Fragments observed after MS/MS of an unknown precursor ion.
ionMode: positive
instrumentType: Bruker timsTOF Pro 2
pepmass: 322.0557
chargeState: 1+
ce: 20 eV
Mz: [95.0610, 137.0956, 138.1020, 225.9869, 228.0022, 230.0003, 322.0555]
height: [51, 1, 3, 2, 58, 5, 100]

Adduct [M+H]+ -> M = 322.0557 - 1.0073 = 321.0484 Da
Allowing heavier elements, C14H16BrN3O fits at +2.3 ppm (RDBE 8).
Identify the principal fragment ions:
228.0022 C9H11BrNO+, loss of C5H6N2
138.1020 C7H12N3+, loss of C7H5BrO
95.0610 C5H7N2+, loss of C9H10BrNO
Which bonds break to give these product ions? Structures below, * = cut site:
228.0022 *N1CCOc2ccc(Br)cc2C1
95.0610 *Cc1n[nH]cc1C
The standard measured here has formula C14H16BrN3O and structure Cc1c[nH]nc1CN1CCOc2ccc(Br)cc2C1.
